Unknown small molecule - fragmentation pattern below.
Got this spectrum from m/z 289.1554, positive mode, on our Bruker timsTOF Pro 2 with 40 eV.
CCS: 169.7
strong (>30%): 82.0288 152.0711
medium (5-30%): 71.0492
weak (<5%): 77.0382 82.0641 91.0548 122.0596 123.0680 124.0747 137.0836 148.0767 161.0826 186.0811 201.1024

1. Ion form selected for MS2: [M+H]+
2. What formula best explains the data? C16H20N2O3
3. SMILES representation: COc1ccc(C)cc1NC(=O)c1c(C)noc1C(C)C
4. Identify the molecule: N-(2-methoxy-5-methylphenyl)-3-methyl-5-(propan-2-yl)-1,2-oxazole-4-carboxamide
